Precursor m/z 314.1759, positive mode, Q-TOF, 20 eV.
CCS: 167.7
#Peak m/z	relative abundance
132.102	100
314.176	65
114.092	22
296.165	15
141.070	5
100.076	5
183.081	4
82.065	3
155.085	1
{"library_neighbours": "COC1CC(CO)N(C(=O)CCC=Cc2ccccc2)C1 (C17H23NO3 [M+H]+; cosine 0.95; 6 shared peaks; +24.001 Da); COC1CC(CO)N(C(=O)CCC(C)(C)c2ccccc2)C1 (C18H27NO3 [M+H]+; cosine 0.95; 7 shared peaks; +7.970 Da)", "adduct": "[M+H]+", "formula": "C19H23NO3", "fragments": "296.165 C19H22NO2+, 141.070 C11H9+, 132.102 C6H14NO2+, 114.092 C6H12NO+, 100.076 C5H10NO+", "smiles": "COC1CC(CO)N(C(=O)CCc2ccc3ccccc3c2)C1"}
